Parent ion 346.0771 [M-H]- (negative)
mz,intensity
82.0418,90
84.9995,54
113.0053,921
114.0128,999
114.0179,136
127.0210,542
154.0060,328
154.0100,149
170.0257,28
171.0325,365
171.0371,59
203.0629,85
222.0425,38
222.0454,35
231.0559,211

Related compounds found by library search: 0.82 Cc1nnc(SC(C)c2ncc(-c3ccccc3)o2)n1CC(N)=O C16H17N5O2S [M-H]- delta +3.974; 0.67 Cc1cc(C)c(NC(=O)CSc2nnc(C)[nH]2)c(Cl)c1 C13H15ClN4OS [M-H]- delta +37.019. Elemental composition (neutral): C15H14FN5O2S. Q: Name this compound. 2-[3-({[5-(3-fluorophenyl)-1,3-oxazol-2-yl]methyl}sulfanyl)-5-methyl-4H-1,2,4-triazol-4-yl]acetamide. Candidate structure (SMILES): Cc1nnc(SCc2ncc(-c3cccc(F)c3)o2)n1CC(N)=O. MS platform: Bruker timsTOF Pro 2. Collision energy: 40 eV. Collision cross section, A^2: 185.1.
